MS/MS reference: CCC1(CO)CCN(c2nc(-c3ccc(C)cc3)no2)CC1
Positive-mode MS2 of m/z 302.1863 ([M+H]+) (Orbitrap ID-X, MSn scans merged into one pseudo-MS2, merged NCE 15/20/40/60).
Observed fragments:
41.039	3	C3H5+
43.018	3	C2H3O+
55.054	23	C4H7+
56.049	16	C3H6N+
67.054	20	C5H7+
69.070	5	C5H9+
70.065	3	C4H8N+
81.070	6	C6H9+
84.081	6	C5H10N+
88.039	5
96.081	3	C6H10N+
97.101	4	C7H13+
109.101	9	C8H13+
110.096	4	C7H12N+
114.055	6
126.128	36	C8H16N+
170.118	100
302.187	44	C17H24N3O2+
